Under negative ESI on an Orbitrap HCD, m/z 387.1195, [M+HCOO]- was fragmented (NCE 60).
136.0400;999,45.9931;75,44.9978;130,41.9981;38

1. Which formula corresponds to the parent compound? C18H18N2O5
2. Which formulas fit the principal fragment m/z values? 136.0400 C7H6NO2-, 45.9931 NO2-, 44.9978 CHO2-, 41.9981 CNO-
3. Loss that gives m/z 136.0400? C12H13NO5
4. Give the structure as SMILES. O(CC)C(=O)C(Cc1ccc([N+](=O)[O-])cc1)NC(=O)c1ccccc1
